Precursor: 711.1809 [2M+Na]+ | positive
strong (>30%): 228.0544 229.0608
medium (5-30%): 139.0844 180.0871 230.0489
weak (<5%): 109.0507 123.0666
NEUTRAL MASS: 344.0961
FORMULA: C15H21ClN2O3S
FRAGMENTS: 139.0844 C5H12N2NaO+
SMILES: CC(NC(=O)CS(=O)C(C)c1ccccc1Cl)C(=O)N(C)C
INSTRUMENT: Bruker timsTOF Pro 2
COLLISION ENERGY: 60 eV
CCS: 255.8
